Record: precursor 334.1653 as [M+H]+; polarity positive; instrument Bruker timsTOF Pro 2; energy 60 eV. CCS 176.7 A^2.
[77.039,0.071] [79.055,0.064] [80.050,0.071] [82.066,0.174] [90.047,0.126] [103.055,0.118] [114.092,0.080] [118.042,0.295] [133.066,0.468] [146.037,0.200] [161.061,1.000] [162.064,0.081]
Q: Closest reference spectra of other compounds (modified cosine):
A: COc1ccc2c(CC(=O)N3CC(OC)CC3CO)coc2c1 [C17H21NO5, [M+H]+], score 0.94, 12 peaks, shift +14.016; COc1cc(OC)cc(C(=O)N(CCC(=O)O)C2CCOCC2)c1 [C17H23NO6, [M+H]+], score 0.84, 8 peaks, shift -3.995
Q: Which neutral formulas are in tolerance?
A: C18H23NO5 (+1.2 ppm), C12H25F2NO7 (-5.7 ppm), C14H24F5NS (+9.2 ppm); 39 CHNOPSFCl formulas within 10 ppm
Q: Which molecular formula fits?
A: C18H23NO5
Q: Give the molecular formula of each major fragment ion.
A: 161.061 C10H9O2+; 133.066 C9H9O+; 118.042 C8H6O+
Q: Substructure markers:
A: 77.039 = phenyl
Q: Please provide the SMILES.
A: COCC1CC(OC)CN1C(=O)Cc1coc2cc(OC)ccc12
